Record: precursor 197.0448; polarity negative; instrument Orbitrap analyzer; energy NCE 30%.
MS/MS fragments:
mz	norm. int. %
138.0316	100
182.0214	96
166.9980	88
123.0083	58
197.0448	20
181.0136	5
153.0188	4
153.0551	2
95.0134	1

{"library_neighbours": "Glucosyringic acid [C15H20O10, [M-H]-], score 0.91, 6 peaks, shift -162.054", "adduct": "[M-H]-", "formula": "C9H10O5", "fragments": "182.0214 C8H6O5-, 181.0136 C8H5O5-, 166.9980 C7H3O5-, 153.0188 C7H5O4-, 138.0316 C7H6O3-, 123.0083 C6H3O3-", "neutral_losses": "CH3 (a methyl radical) to 182.0214", "class": "Benzenoids / Benzene and substituted derivatives", "name": "2-Hydroxy-3,4-dimethoxybenzoic acid", "smiles": "COc1ccc(C(=O)O)c(O)c1OC"}
